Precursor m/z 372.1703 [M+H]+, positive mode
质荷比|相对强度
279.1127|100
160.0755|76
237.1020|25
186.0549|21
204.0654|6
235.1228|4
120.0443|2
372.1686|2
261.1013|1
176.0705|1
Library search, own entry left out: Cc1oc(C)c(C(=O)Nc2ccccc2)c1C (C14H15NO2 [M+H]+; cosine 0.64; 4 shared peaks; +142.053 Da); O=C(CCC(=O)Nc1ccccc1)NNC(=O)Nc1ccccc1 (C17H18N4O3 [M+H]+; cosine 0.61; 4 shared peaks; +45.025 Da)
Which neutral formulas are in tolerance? C15H25N5O4S (+0.8 ppm), C23H21N3O2 (-1.0 ppm), C14H27ClFN3O5 (+1.9 ppm), C17H26ClF4NO (-2.4 ppm); 37 CHNOPSFCl formulas within 5 ppm
What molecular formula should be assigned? C23H21N3O2
MS2 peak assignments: 279.1127 C17H15N2O2+; 237.1020 C15H13N2O+; 235.1228 C16H15N2+; 186.0549 C11H8NO2+; 160.0755 C10H10NO+
Top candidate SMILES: CC1(CC(=O)Nc2ccccc2)Nc2ccccc2C(=O)N1c1ccccc1
Instrument: Orbitrap ID-X
CE: 15% (normalized)
